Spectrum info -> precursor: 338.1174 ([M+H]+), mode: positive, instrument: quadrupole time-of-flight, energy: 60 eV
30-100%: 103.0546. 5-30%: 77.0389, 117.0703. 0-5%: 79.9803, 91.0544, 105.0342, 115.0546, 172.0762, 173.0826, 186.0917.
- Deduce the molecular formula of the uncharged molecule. C15H19N3O4S
- Precursor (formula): C15H20N3O4S+
- Diagnostic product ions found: 77.0389 = phenyl
- From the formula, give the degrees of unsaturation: 8
- Structure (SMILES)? Cc1nc(CCC(=O)NCCS(N)(=O)=O)oc1-c1ccccc1
